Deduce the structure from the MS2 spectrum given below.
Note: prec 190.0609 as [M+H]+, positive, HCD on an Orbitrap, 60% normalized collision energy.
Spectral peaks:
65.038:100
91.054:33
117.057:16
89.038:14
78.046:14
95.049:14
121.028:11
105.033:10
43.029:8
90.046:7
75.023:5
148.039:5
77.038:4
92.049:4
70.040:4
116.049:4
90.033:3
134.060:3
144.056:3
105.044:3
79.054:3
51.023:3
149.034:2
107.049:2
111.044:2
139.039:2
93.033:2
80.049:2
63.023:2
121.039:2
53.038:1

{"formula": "C9H7N3O2", "smiles": "c1cc(C(=O)O)cc(-n2ccnn2)c1"}
